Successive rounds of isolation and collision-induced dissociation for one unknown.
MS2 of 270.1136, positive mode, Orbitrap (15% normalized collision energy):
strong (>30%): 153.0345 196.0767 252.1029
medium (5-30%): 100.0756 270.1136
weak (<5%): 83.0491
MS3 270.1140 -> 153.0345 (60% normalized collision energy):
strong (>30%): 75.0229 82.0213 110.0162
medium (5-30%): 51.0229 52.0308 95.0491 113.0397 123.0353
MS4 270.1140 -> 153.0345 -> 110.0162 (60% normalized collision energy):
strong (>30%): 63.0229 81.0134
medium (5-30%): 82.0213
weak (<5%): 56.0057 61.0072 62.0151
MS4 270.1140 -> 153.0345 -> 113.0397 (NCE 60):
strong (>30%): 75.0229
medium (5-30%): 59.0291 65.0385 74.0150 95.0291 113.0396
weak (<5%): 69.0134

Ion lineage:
C13H17FNO4+ -(C5H11NO2)-> C8H6FO2+ -(C2H3O)-> C6H3FO+
C13H17FNO4+ -(C5H11NO2)-> C8H6FO2+ -(C2O)-> C6H6FO+
{"adduct": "[M+H]+", "formula": "C13H16FNO4", "smiles": "COc1ccc(C(=O)NC(C)C(C)C(=O)O)c(F)c1", "name": "3-[(2-fluoro-4-methoxyphenyl)formamido]-2-methylbutanoic acid"}
